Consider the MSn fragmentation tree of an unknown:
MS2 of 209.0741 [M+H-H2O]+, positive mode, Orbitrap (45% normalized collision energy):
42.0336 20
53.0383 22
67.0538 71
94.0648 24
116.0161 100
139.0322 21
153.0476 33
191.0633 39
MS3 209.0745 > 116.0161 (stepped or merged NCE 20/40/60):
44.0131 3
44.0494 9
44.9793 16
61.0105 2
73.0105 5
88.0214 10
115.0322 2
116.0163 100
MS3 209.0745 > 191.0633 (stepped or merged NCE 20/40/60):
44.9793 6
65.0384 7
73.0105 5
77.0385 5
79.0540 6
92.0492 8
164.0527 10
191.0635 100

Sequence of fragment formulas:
C10H13N2OS+ -(H2O)-> C10H11N2S+
Chemical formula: C10H14N2O2S. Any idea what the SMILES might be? Cc1csc(N2CCCC(C(=O)O)C2)n1. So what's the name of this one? 1-(4-methyl-1,3-thiazol-2-yl)piperidine-3-carboxylic acid.
